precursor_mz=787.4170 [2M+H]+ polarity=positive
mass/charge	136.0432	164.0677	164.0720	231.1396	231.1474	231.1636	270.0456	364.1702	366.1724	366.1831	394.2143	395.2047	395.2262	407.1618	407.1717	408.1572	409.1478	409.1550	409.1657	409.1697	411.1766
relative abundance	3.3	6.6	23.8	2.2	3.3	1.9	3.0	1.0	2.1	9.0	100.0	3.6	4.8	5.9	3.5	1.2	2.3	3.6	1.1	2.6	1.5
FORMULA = C23H27N3O3
FRAGMENTS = 394.2143 C23H28N3O3+, 366.1831 C21H24N3O3+, 231.1474 C14H19N2O+, 164.0720 C9H10NO2+
SMILES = CCOc1nc(C)ccc1C(=O)N1CCC(c2c[nH]c3ccc(OC)cc23)CC1
NAME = 3-[1-(2-ethoxy-6-methylpyridine-3-carbonyl)piperidin-4-yl]-5-methoxy-1H-indole
INSTRUMENT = Bruker timsTOF Pro 2
COLLISION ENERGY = 40 eV
CCS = 290.5
